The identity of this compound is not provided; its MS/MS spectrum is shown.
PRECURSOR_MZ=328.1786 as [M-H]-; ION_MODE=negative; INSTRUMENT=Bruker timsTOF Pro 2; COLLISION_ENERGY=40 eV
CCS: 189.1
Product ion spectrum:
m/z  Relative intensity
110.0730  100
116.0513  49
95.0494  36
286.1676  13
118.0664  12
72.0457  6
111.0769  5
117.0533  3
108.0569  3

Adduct [M-H]- -> M = 328.1786 + 1.0073 = 329.1859 Da
Formula: C17H23N5O2, +2.1 ppm, RDBE 9 (one of 26 candidates at 10 ppm).
Proposed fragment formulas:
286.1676 C15H20N5O-, loss of ketene (C2H2O)
118.0664 C8H8N-, loss of C9H14N4O2
116.0513 C8H6N-, loss of C9H16N4O2
110.0730 C5H8N3-, loss of C12H14N2O2
108.0569 C5H6N3-, loss of C12H16N2O2
72.0457 C3H6NO-, loss of C14H16N4O
For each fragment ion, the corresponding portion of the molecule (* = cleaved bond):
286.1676 *N(C)Cc1ccccc1NCC(=O)Nc1cc(C)nn1C
110.0730 *Nc1cc(C)nn1C
108.0569 *Nc1cc(C)nn1C
72.0457 *N(C)C(C)=O
Pretty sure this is N-{[2-({[(1,3-dimethyl-1H-pyrazol-5-yl)carbamoyl]methyl}amino)phenyl]methyl}-N-methylacetamide, C17H23N5O2, SMILES CC(=O)N(C)Cc1ccccc1NCC(=O)Nc1cc(C)nn1C.
Remember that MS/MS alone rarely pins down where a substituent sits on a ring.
